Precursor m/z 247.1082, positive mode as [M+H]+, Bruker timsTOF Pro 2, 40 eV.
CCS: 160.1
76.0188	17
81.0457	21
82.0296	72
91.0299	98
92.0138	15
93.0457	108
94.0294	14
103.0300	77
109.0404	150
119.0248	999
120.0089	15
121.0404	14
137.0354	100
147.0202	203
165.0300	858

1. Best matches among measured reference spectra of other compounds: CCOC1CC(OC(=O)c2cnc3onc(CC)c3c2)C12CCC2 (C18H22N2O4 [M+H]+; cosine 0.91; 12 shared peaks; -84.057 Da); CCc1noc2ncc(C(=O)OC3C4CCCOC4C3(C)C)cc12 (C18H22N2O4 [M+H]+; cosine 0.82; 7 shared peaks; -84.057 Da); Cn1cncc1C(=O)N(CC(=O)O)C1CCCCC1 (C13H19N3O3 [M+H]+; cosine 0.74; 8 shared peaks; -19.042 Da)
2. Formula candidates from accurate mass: C8H17F3N2OS (-1.8 ppm), C13H14N2O3 (+2.0 ppm), C9H18F3O2P (+5.2 ppm), C13H17ClF2 (+9.1 ppm); 16 CHNOPSFCl formulas within 10 ppm
3. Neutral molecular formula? C13H14N2O3
4. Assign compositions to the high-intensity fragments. 165.0300 C7H5N2O3+, 147.0202 C7H3N2O2+, 137.0354 C6H5N2O2+, 119.0248 C6H3N2O+, 93.0457 C5H5N2+
5. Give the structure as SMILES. C=CC(C)OC(=O)c1cnc2onc(CC)c2c1
